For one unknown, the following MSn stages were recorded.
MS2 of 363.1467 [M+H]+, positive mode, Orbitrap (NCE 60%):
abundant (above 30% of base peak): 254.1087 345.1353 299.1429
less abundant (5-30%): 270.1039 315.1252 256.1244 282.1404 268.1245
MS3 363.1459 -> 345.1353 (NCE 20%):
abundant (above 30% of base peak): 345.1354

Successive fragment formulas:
C17H20FN4O4+ -(H2O)-> C17H18FN4O3+
What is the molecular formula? C17H19FN4O4
Translate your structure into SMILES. CC(C)(O)c1ncc(-c2cc([N+](=O)[O-])c(N)c(C3CCCO3)c2F)cn1
